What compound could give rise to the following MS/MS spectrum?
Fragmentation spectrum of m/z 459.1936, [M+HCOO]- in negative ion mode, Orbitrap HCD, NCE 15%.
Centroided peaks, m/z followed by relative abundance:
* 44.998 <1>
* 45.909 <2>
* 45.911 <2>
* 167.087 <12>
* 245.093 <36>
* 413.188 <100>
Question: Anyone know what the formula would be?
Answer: C26H26N2O3
Question: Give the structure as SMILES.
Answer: O=C(NCC1CCCO1)c1cccc(NC(=O)C(c2ccccc2)c2ccccc2)c1
Question: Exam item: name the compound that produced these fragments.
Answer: 3-[(diphenylacetyl)amino]-N-(tetrahydro-2-furanylmethyl)benzamide
